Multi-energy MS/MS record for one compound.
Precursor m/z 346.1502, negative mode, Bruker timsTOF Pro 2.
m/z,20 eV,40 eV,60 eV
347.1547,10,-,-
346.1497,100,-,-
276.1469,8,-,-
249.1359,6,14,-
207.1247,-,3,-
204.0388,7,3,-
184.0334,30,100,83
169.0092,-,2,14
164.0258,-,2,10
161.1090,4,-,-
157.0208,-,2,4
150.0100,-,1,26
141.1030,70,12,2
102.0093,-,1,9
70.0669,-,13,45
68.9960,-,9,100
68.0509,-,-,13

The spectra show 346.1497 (C14H19F3N5O2-) as the strongest signal at low energy, with 68.9960 (CF3-) taking its place at high energy.
1. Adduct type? [M-H]-
2. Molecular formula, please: C14H20F3N5O2
3. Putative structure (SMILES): CC(=O)N1CCCN(C(=O)NC(c2cnn(C)c2)C(F)(F)F)CC1
